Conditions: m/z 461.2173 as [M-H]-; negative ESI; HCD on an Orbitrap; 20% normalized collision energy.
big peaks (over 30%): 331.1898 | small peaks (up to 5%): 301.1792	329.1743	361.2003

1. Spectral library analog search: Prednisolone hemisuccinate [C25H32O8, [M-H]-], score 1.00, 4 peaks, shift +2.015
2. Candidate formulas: C25H34O8 (-1.7 ppm), C21H39ClN4OS2 (-1.7 ppm), C19H39ClO10 (+3.0 ppm), C18H40ClN2O7P (-3.4 ppm); 87 CHNOPSFCl formulas within 5 ppm
3. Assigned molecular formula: C25H34O8
4. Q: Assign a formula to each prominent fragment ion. 331.1898 C20H27O4-, 329.1743 C20H25O4-
5. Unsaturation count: 9
6. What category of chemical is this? Pregnane steroids
7. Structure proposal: O=C(O)CCC(=O)OCC(=O)C1(O)CCC2C3CCC4=CC(=O)CCC4(C)C3C(O)CC21C
8. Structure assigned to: hydrocortisone hemisuccinate
